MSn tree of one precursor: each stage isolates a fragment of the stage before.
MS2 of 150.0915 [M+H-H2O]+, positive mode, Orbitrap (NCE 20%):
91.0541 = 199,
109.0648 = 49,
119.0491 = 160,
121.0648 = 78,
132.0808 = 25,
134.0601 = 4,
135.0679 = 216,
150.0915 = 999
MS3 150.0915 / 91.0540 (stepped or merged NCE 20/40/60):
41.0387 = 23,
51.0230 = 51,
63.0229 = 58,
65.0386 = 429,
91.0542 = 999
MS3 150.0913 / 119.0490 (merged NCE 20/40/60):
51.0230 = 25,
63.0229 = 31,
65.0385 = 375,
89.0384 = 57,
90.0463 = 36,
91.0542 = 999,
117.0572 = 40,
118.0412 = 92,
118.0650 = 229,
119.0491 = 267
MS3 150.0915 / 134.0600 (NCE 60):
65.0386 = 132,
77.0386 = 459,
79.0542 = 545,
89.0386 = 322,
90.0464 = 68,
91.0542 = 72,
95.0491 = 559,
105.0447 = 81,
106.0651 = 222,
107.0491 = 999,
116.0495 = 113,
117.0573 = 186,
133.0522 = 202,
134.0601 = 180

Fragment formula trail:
C9H12NO+, minus C2H5NO gives C7H7+
C9H12NO+, minus CH5N gives C8H7O+
C9H12NO+, minus CH4 gives C8H8NO+
Formula: C9H13NO2
Np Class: Alkaloids / Tyrosine alkaloids
Name: (-)-Synephrine
Smiles: CNCC(O)c1ccc(O)cc1
